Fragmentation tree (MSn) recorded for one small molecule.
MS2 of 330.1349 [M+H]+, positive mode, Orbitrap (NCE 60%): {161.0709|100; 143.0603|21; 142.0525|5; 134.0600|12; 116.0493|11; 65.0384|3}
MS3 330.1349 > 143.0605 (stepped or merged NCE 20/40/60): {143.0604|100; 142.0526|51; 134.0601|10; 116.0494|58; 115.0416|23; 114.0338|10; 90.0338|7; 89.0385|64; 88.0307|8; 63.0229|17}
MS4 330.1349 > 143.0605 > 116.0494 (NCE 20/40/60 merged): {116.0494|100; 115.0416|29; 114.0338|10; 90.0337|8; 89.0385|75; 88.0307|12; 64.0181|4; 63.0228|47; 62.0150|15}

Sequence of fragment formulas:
C19H16N5O+ -(C10H9N3O)-> C9H7N2+ -(CHN)-> C8H6N+
1. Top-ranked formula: C19H15N5O
2. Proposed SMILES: O=C(c1cc(-n2cccc2)ccn1)N1CCn2c1nc1ccccc12
